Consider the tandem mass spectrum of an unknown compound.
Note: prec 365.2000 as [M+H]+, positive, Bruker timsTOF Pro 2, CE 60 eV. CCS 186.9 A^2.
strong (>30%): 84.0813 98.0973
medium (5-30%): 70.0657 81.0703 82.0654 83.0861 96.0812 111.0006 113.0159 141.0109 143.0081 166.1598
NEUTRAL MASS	364.1918
DIAGNOSTIC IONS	84.0813 = tetrahydropyridinium (piperidine type)
FORMULA	C20H29ClN2O2
SMILES	C1CC(NC(=O)CCOc2cccc(Cl)c2)CCN1CC1CCCC1
